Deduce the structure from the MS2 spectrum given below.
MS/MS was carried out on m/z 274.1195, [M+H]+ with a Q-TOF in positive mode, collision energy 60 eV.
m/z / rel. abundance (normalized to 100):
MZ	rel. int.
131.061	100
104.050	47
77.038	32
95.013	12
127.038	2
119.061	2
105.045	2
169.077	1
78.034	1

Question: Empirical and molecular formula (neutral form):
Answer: C14H15N3O3
Question: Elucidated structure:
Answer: COC(=O)C1(C(=O)NCc2nc3ccccc3[nH]2)CC1
